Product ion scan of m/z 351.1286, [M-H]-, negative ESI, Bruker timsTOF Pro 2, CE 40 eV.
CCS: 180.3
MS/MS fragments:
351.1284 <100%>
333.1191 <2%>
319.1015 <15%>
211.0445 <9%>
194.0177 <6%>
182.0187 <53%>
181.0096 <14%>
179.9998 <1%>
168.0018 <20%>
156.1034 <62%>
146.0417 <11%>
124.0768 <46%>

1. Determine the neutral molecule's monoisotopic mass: 352.1354
2. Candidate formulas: C18H22ClFN2O2 (+1.4 ppm), C14H15F3N8 (-3.7 ppm), C12H24ClF3N2O4 (-5.1 ppm), C11H19ClF2N8O (+5.8 ppm), C10H23ClF2N4O5 (+9.6 ppm); 75 CHNOPSFCl formulas within 10 ppm
3. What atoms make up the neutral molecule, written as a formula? C18H22ClFN2O2
4. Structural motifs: amide; methoxy; benzene ring; indole; aryl fluoride; aryl chloride
5. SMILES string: COC1CCCC(C(=O)NCCc2c[nH]c3cc(F)c(Cl)cc23)C1
6. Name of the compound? N-[2-(5-chloro-6-fluoro-1H-indol-3-yl)ethyl]-3-methoxycyclohexane-1-carboxamide
